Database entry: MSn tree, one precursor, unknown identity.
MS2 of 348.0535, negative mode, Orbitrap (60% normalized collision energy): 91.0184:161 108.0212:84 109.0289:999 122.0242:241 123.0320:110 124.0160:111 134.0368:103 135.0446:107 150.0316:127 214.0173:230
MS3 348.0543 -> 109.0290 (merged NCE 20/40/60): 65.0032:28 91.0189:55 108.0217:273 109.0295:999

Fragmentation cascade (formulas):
C16H14NO6S- -(C10H9NO4S)-> C6H5O2-
1. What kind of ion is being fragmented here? [M-H]-
2. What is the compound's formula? C16H15NO6S
3. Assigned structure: O=C(O)c1ccc(CNS(=O)(=O)c2ccc3c(c2)OCCO3)cc1
